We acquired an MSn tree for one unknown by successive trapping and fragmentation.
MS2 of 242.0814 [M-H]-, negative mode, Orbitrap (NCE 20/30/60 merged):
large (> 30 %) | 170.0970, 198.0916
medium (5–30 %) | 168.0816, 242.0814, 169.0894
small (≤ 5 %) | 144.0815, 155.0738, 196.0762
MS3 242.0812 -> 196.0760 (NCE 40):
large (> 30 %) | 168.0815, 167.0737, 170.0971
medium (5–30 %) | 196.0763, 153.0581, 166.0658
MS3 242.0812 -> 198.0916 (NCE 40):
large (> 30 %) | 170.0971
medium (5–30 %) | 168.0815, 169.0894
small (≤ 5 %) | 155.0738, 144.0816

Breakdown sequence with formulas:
C14H12NO3- -(CH2O2)-> C13H10NO-
C14H12NO3- -(CO2)-> C13H12NO-
Elemental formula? C14H13NO3. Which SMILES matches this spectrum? Cc1ccc(-n2cc(C(=O)O)ccc2=O)cc1C. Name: 1-(3,4-dimethylphenyl)-6-oxo-1,6-dihydropyridine-3-carboxylic acid.
